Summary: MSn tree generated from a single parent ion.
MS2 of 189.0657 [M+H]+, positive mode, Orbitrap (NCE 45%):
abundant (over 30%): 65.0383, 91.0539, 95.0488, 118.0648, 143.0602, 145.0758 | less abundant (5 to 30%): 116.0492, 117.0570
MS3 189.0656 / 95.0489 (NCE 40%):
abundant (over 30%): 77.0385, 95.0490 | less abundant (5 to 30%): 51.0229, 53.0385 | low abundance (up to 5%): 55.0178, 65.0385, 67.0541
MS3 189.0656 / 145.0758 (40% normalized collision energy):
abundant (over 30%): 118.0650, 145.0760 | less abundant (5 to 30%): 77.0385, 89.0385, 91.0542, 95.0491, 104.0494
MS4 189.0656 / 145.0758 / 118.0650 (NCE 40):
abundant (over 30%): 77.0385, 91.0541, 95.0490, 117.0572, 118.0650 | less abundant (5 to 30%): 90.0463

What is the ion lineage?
C10H9N2O2+, minus C4H2N2O gives C6H7O+
C10H9N2O2+, minus CO2 gives C9H9N2+, minus CHN gives C8H8N+
1. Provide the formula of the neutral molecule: C10H8N2O2
2. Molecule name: 3-(1H-pyrazol-1-yl)benzoic acid
3. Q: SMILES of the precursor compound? O=C(O)c1cccc(-n2cccn2)c1
